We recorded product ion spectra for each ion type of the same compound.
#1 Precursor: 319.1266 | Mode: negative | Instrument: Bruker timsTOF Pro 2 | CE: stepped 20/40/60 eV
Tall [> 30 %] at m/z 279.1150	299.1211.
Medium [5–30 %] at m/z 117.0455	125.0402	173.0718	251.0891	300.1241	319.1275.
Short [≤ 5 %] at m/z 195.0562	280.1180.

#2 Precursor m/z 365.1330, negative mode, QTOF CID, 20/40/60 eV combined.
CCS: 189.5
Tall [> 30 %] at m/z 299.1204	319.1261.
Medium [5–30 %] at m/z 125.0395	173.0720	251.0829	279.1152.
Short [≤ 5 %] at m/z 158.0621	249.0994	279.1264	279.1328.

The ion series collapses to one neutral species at 320.1339 from 319.1266 as [M-H]-, 320.1348 from 365.1330 as [M+HCOO]-.
{"formula": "C17H18F2N2O2", "fragments": "from the [M+HCOO]- precursor, 319.1261 C17H17F2N2O2-, 299.1204 C17H16FN2O2-, 279.1328 C15H17F2N2O-, 251.0829 C15H11N2O2-, 173.0720 C10H9N2O-", "smiles": "Cc1coc(-c2cccc(NC(=O)CC3CCCC3(F)F)c2)n1"}
